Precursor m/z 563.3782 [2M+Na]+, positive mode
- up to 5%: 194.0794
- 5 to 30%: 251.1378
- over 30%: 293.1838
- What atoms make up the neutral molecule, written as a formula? C14H26N2O3
- Annotate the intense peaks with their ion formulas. 293.1838 C14H26N2NaO3+, 251.1378 C11H20N2NaO3+
- Which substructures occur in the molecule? ester, urea, piperidine
- What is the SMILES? CC1CCCN(C(=O)NCCCC(=O)OC(C)C)C1
- Instrument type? Bruker timsTOF Pro 2
- Which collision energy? 40 eV
- Collision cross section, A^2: 238.0
